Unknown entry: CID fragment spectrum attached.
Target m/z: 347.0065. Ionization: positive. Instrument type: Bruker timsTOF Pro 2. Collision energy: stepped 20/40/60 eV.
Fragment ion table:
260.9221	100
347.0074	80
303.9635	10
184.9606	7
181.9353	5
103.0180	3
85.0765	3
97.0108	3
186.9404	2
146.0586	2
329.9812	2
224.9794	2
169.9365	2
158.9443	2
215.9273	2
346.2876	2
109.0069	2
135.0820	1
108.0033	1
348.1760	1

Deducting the [M+H]+ adduct from the precursor gives 347.0065 - 1.0073 = 345.9992 Da.
Allowing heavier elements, C12H15BrN2O3S fits at +1.6 ppm (RDBE 6).
The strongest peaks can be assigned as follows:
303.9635 C10H11BrNO3S+, loss of C2H5N
260.9221 C8H6BrO3S+, loss of C4H10N2
184.9606 C7H6BrO+, loss of C5H10N2O2S
181.9353 C7H3BrO+, loss of C5H13N2O2S
85.0765 C4H9N2+, loss of C8H7BrO3S
Which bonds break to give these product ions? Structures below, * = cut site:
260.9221 *C(=O)c1ccc(Br)c(S(C)(=O)=O)c1
184.9606 *C(=O)c1ccc(Br)c(*)c1
181.9353 *C(=O)c1ccc(Br)c(*)c1
85.0765 *N1CCNCC1
Hence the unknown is c1(C(=O)N2CCNCC2)ccc(Br)c(S(C)(=O)=O)c1, corresponding to C12H15BrN2O3S.
